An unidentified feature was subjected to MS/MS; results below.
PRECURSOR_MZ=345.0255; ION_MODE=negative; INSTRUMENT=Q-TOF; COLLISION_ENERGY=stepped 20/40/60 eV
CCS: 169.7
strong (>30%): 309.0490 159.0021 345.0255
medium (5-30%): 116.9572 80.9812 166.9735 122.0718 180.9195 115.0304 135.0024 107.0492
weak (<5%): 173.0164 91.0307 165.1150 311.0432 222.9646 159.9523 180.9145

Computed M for [M-H]-: 345.0255 + 1.0073 = 346.0328
140 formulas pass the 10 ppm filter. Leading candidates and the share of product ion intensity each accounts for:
C10H9ClF2N8S +0.1 ppm, 95%
C12H15ClN4O2S2 +0.8 ppm, 99%
C20H11ClN2S -1.1 ppm, 92%
C11H17Cl2FN2O3S +2.0 ppm, 90%
C10H17ClFN2O4PS +2.5 ppm, 95%
For C12H15ClN4O2S2, m/z 180.9195 corresponds to C4H2ClO2S2-; C10H9ClF2N8S offers no such fragment.
Fragment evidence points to C12H15ClN4O2S2; deviation +0.8 ppm, 7 rings plus double bonds.
Fragments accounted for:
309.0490 C12H13N4O2S2-, loss of hydrogen chloride (ClH)
180.9195 C4H2ClO2S2-, loss of C8H12N4
122.0718 C6H8N3-, loss of C6H6ClNO2S2
116.9572 C4H2ClS-, loss of C8H12N4O2S
80.9812 C4HS-, loss of C8H13ClN4O2S
Cleavage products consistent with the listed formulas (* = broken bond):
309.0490 *c1ccc(S(=O)(=O)N2CCN(C)C(c3ncc[nH]3)C2)s1
180.9195 *S(=O)(=O)c1ccc(Cl)s1
116.9572 *c1ccc(Cl)s1
80.9812 *c1ccc(*)s1
What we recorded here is 4-[(5-chlorothiophen-2-yl)sulfonyl]-2-(1H-imidazol-2-yl)-1-methylpiperazine, with formula C12H15ClN4O2S2 and SMILES CN1CCN(S(=O)(=O)c2ccc(Cl)s2)CC1c1ncc[nH]1.
